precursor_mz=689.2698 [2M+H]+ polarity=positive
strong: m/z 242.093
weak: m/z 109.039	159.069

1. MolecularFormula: C17H20N4O2S
2. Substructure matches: amide; thioether; benzene ring; pyrazole
3. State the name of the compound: 1-methyl-N-[2-methyl-5-(thiomorpholine-4-carbonyl)phenyl]-1H-pyrazole-4-carboxamide
4. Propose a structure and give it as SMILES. Cc1ccc(C(=O)N2CCSCC2)cc1NC(=O)c1cnn(C)c1
5. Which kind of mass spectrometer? Bruker timsTOF Pro 2
6. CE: 60 eV
7. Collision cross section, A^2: 253.3
